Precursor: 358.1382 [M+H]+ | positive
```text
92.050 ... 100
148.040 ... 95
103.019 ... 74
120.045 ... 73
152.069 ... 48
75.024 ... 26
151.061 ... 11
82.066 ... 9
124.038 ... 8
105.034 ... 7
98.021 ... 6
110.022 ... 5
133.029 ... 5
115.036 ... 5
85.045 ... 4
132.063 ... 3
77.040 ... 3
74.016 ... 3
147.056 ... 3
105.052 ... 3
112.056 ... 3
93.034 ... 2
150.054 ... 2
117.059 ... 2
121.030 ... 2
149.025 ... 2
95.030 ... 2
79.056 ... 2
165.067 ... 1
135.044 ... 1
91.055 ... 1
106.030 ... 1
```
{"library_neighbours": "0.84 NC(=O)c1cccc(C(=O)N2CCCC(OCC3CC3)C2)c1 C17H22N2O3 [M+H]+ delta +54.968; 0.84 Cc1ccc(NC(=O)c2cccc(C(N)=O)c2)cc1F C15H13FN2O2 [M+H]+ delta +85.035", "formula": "C16H18F3N3O3", "smiles": "CC(=O)N1CC(NC(=O)c2cccc(C(N)=O)c2)CCC1C(F)(F)F", "instrument": "Bruker timsTOF Pro 2", "collision_energy": "60 eV", "ccs": "199.5"}
